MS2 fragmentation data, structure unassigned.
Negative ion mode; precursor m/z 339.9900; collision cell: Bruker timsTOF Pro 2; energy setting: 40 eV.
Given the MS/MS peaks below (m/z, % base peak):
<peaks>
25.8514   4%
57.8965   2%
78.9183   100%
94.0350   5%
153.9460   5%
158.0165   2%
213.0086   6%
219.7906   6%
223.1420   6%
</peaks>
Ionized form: [M-H]-. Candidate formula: C13H10BrF2N3O. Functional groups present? amide, benzene ring, aryl bromide. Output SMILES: O=C(NC1CC(F)(F)C1)c1cc(Br)c2nccnc2c1. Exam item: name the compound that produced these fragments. 8-bromo-N-(3,3-difluorocyclobutyl)quinoxaline-6-carboxamide.
